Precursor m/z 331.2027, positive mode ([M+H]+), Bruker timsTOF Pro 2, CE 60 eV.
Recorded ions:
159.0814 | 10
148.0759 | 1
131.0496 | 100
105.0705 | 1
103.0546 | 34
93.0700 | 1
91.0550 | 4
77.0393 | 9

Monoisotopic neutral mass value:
330.1943
Ion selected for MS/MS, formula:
C19H27N2O3+
Main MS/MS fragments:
159.0814 C11H11O+; 131.0496 C9H7O+; 103.0546 C8H7+; 91.0550 C7H7+; 77.0393 C6H5+
Give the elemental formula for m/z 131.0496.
C9H7O+
Neutral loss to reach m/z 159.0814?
C8H16N2O2
Substructure-indicative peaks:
91.0550 = benzyl/tropylium; 77.0393 = phenyl
Which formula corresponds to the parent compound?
C19H26N2O3
rdbe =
8
Detected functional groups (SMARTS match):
amide, benzene ring
Best-matching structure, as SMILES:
NC(=O)CC(NC(=O)c1ccc(C2CCC2)cc1)C1CCOCC1
Identify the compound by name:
3-[(4-cyclobutylphenyl)formamido]-3-(oxan-4-yl)propanamide
